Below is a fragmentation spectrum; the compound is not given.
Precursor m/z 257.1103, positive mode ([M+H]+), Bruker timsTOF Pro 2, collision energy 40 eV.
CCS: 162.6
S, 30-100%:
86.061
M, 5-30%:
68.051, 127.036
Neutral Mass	256.1023
Precursor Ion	C12H15F2N2O2+
Fragments	127.036 C7H5F2+, 86.061 C4H8NO+, 68.051 C4H6N+
Formula	C12H14F2N2O2
Rdbe	6
Groups	amide; alcohol; secondary amine; benzene ring; pyrrolidine; aryl fluoride
Smiles	O=C(NCc1cc(F)cc(F)c1)C1CC(O)CN1
